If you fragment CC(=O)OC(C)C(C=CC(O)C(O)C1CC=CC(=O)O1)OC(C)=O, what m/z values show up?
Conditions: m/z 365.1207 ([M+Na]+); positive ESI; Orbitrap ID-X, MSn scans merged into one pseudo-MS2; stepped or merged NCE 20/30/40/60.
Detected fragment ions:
41.0386 Th / 3 (C3H5+)
67.0541 Th / 6 (C5H7+)
95.0490 Th / 10 (C6H7O+)
97.0646 Th / 5 (C6H9O+)
117.0697 Th / 2
119.0467 Th / 2 (C6H8NaO+)
149.0208 Th / 12 (C6H6NaO3+)
163.0754 Th / 3 (C10H11O2+)
179.0316 Th / 4 (C7H8NaO4+)
205.0859 Th / 3 (C12H13O3+)
245.0785 Th / 11 (C12H14NaO4+)
305.0999 Th / 100 (C14H18NaO6+)
365.1206 Th / 76 (C16H22NaO8+)
